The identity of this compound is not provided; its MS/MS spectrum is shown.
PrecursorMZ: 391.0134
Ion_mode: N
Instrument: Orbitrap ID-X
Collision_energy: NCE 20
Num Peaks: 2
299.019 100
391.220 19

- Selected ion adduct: [M-H]-
- Which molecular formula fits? C15H12ClF3N2O3S
- Ring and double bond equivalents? 9
- Which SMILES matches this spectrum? O=C(NCCS(=O)(=O)c1ccc(C(F)(F)F)cn1)c1ccc(Cl)cc1
